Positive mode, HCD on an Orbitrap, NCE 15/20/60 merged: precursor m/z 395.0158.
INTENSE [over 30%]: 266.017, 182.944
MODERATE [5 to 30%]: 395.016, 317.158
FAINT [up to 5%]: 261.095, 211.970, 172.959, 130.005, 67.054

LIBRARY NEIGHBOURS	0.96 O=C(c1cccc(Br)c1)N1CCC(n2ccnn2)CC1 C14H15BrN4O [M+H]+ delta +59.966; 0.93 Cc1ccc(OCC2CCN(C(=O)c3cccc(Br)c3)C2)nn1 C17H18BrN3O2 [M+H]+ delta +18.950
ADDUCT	[M+H]+
FORMULA	C17H16BrClN2O2
FRAGMENTS	266.017 C12H13BrNO+, 182.944 C7H4BrO+, 130.005 C5H5ClNO+
SMILES	O=C(c1ccc(Br)cc1)N1CCC(Oc2ccc(Cl)cn2)CC1
